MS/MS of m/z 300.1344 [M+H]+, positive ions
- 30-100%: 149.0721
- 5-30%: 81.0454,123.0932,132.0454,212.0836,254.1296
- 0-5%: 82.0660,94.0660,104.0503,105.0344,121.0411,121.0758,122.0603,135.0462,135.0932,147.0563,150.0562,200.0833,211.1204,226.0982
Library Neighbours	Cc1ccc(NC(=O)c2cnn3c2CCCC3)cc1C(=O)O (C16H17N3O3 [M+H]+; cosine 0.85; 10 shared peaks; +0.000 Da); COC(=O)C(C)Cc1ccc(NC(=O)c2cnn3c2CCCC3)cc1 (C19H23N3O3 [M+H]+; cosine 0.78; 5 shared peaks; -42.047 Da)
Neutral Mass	299.1270
Formula	C16H17N3O3
Fragments	254.1296 C15H16N3O+; 149.0721 C8H9N2O+; 132.0454 C8H6NO+; 123.0932 C7H11N2+; 81.0454 C4H5N2+
Smiles	O=C(O)Cc1cccc(NC(=O)c2cnn3c2CCCC3)c1
Instrument	Bruker timsTOF Pro 2
Collision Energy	40 eV
Ccs	167.9
